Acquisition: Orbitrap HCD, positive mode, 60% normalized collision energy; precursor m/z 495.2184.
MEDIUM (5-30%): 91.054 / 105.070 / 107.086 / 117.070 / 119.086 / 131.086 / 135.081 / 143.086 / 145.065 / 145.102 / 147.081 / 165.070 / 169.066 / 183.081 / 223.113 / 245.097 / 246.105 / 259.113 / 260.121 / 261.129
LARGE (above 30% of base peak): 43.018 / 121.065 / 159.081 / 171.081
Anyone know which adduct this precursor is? [M+H]+. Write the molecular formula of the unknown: C26H32F2O7. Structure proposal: CC(=O)OCC(=O)C1(OC(C)=O)C(C)CC2C3CC(F)C4=CC(=O)C=CC4(C)C3(F)C(O)CC21C. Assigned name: Diflorasone diacetate.
